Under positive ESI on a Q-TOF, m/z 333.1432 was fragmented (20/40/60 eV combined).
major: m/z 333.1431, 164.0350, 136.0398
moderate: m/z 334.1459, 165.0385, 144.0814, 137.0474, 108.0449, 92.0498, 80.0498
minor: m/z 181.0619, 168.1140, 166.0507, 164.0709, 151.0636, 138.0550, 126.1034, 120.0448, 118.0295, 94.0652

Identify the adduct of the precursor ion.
[M+H]+
Possible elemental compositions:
C15H19F3N2O3 (+3.5 ppm), C13H21F5N2S (+4.1 ppm), C15H25FN2OS2 (-10.0 ppm); 62 CHNOPSFCl formulas within 10 ppm
Proposed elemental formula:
C15H19F3N2O3
Precursor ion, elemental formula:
C15H20F3N2O3+
Major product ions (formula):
164.0350 C8H6NO3+, 138.0550 C7H8NO2+, 137.0474 C7H7NO2+, 136.0398 C7H6NO2+, 120.0448 C7H6NO+, 108.0449 C6H6NO+, 92.0498 C6H6N+, 80.0498 C5H6N+
Substructures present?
carboxylic acid, amide, pyridine, trifluoromethyl
SMILES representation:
c1(C(=O)NC(CC(C)(C)C)C(F)(F)F)cc(C(=O)O)cnc1C
